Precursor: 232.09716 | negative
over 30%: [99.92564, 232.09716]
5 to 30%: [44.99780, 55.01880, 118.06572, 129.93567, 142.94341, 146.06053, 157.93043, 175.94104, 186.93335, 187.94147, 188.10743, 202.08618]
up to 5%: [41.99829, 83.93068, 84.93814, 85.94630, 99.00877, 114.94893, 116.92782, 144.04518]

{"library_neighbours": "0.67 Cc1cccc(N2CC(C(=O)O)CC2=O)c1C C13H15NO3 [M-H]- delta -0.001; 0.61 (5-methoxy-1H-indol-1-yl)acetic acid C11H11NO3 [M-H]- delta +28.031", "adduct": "[M-H]-", "candidate_formulas": "C11H17F2NS (-2.3 ppm), C8H15F4NO2 (+2.3 ppm), C13H15NO3 (-3.2 ppm); 6 CHNOPSFCl formulas within 5 ppm", "formula": "C13H15NO3", "fragments": "202.08618 C12H12NO2-; 188.10743 C12H14NO-; 146.06053 C9H8NO-; 144.04518 C9H6NO-; 118.06572 C8H8N-; 99.00877 C4H3O3-; 55.01880 C3H3O-; 44.99780 CHO2-", "groups": "carboxylic acid, lactam, benzene ring", "smiles": "CC(c1ccccc1)N1CC(C(=O)O)CC1=O", "instrument": "Orbitrap ID-X, MSn scans merged into one pseudo-MS2", "collision_energy": "NCE 20/30/40/60 merged"}
